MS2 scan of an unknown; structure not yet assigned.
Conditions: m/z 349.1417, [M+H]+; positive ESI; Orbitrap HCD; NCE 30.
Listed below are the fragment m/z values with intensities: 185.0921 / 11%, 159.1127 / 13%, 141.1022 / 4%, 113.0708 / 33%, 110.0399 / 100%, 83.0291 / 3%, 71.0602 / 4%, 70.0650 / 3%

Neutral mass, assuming [M+H]+: 349.1417 - 1.0073 = 348.1344 Da.
formula_candidates=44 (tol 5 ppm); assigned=C15H17FN6O3; error=-0.6 ppm; rdbe=10
Key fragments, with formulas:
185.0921 C8H13N2O3+, loss of C7H5FN4
159.1127 C7H15N2O2+, loss of C8H3FN4O
141.1022 C7H13N2O+, loss of C8H5FN4O2
113.0708 C5H9N2O+, loss of C10H9FN4O2
70.0650 C4H8N+, loss of C11H10FN5O3
Substructures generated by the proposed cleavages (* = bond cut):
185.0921 *C(=O)N1CCN(C(=O)OCC)CC1
159.1127 *N1CCN(C(=O)OCC)CC1
Formula C15H17FN6O3 - structure CCOC(=O)N1CCN(C(=O)c2nnn(-c3ccc(F)cc3)n2)CC1.
